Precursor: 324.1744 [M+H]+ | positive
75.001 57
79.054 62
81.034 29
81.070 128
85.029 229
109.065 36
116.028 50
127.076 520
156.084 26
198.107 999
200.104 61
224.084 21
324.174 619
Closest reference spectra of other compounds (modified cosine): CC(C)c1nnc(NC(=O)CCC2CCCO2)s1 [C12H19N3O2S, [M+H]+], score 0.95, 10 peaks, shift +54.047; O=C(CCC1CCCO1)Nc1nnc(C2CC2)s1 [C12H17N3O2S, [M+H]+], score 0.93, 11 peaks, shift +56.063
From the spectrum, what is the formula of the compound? C16H25N3O2S
Deduce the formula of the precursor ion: C16H26N3O2S+
Interpreted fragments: 198.107 C9H16N3S+; 127.076 C7H11O2+; 116.028 C3H6N3S+; 109.065 C7H9O+; 85.029 C4H5O2+; 81.070 C6H9+; 79.054 C6H7+
Interpret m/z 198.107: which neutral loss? C7H10O2
Note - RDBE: 6
SMILES: O=C(CCC1CCCO1)Nc1nnc(CC2CCCCC2)s1
Instrument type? Bruker timsTOF Pro 2
Which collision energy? 20/40/60 eV combined
Collision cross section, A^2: 181.5
